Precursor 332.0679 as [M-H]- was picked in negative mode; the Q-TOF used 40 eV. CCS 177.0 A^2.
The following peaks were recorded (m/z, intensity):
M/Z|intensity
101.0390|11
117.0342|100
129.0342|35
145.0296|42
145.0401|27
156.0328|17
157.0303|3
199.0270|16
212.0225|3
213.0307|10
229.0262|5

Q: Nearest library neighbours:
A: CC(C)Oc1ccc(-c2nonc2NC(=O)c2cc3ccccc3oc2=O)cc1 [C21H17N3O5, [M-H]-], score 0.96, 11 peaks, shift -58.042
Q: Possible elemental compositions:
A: C18H11N3O4 (+0.7 ppm), C13H11F4N3O3 (+4.6 ppm), C12H20N3O2PS2 (+5.2 ppm); 82 CHNOPSFCl formulas within 10 ppm
Q: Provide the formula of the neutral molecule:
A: C18H11N3O4
Q: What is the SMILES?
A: O=C(Nc1nonc1-c1ccccc1)c1cc2ccccc2oc1=O
